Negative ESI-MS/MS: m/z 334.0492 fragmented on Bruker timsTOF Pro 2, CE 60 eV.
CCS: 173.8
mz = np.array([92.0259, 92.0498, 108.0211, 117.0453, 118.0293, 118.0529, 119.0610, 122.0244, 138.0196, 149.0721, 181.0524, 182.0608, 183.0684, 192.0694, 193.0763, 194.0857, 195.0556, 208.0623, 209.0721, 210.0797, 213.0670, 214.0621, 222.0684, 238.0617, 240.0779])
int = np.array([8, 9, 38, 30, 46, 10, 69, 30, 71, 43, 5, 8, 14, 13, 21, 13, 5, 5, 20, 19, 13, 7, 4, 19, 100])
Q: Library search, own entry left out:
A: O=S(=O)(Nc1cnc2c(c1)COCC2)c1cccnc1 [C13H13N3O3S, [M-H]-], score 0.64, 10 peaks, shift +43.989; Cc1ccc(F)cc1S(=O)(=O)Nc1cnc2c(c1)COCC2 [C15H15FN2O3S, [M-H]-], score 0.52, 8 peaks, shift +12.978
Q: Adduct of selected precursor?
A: [M-H]-
Q: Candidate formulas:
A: C17H18ClNS2 (-1.3 ppm), C14H16ClF2NO2S (+1.9 ppm), C14H13N3O5S (-3.3 ppm), C8H12F3N3O8 (-3.5 ppm), C17H15ClFNOS (+5.3 ppm); 94 CHNOPSFCl formulas within 10 ppm
Q: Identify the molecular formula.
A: C14H13N3O5S
Q: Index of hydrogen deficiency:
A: 10
Q: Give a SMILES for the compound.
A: O=[N+]([O-])c1ccc(S(=O)(=O)Nc2cnc3c(c2)COCC3)cc1
